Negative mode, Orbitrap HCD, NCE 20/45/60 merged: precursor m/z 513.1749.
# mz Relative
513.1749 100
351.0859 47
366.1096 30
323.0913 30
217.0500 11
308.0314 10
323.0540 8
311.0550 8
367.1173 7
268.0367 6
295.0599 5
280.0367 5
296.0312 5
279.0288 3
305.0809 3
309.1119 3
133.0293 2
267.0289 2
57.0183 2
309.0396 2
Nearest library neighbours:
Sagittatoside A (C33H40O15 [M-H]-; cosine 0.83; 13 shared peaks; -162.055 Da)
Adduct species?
[M-H]-
Possible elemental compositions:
C26H29Cl2FN6 (+1.4 ppm), C25H29F3O8 (+1.4 ppm), C27H30O10 (-3.3 ppm), C23H26F4N4O5 (-3.4 ppm); 224 CHNOPSFCl formulas within 5 ppm
MolecularFormula:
C27H30O10
Which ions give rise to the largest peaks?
366.1096 C21H18O6-, 351.0859 C20H15O6-, 323.0913 C19H15O5-
What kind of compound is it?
Flavonoids / Flavonoid glycosides
Biosynthesis-based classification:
Shikimates and Phenylpropanoids; Flavonoids
Give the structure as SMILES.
OC1C(C)OC(Oc2c(-c3ccc(OC)cc3)oc3c(CC=C(C)C)c(O)cc(O)c3c2=O)C(O)C1O
What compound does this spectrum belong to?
Baohuoside I
Exam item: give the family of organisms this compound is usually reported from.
Berberidaceae
